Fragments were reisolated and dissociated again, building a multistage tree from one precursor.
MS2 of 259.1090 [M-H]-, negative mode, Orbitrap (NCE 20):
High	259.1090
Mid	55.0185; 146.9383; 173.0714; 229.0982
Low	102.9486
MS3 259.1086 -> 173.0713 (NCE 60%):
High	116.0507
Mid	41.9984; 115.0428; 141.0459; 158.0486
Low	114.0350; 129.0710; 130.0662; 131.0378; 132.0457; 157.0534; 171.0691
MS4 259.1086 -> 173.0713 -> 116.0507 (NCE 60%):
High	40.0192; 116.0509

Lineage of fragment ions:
C14H15N2O3- -(C4H6O2)-> C10H9N2O- -(C2H3NO)-> C8H6N-
1. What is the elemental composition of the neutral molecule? C14H16N2O3
2. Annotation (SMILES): CN1Cc2c(NC(=O)C3(C)COC3)cccc2C1=O
